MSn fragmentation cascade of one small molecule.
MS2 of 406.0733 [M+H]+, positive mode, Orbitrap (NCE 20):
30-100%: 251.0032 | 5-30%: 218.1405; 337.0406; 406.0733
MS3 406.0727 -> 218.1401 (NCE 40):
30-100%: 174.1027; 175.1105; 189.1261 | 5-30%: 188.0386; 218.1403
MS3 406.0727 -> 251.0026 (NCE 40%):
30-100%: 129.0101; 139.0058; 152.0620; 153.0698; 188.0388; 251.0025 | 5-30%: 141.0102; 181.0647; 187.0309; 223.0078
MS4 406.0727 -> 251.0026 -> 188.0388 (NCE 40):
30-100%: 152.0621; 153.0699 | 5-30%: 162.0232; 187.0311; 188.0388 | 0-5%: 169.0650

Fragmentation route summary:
C19H18Cl2N3O3+ -(C6H9N3O2)-> C13H9Cl2O+
FORMULA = C19H17Cl2N3O3
CLASS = Benzene and substituted derivatives / Diphenylethers
SMILES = CC1COC(Cn2cncn2)(c2ccc(Oc3ccc(Cl)cc3)cc2Cl)O1
NAME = Difenoconazole
